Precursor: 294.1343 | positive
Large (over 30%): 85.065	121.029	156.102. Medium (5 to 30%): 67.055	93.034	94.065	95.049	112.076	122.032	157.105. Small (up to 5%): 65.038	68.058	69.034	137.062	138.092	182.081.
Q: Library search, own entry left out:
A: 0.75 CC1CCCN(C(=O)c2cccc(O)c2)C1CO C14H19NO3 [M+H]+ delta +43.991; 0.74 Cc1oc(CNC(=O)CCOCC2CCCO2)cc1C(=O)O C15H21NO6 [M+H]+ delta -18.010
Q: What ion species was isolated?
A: [M+H]+
Q: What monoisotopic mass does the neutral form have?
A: 293.1263
Q: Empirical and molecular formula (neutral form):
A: C15H19NO5
Q: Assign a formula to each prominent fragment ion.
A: 156.102 C8H14NO2+; 121.029 C7H5O2+; 112.076 C6H10NO+; 85.065 C5H9O+; 67.055 C5H7+
Q: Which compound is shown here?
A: 4-{2-[(oxan-4-yl)formamido]ethoxy}benzoic acid
Q: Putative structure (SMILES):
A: O=C(O)c1ccc(OCCNC(=O)C2CCOCC2)cc1
Q: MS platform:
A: Bruker timsTOF Pro 2
Q: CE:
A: 40 eV
Q: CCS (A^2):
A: 173.5
